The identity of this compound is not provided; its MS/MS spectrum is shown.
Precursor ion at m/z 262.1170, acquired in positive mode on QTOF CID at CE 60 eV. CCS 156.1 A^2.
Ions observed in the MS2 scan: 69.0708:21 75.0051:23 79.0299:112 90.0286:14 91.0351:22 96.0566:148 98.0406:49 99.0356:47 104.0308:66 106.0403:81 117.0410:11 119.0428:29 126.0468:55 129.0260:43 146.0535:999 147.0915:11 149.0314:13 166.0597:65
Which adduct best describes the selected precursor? [M+H]+. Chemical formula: C11H14F3N3O. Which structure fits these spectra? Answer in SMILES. Cc1c(C(F)(F)F)n[nH]c1NC(=O)C1CCCC1.
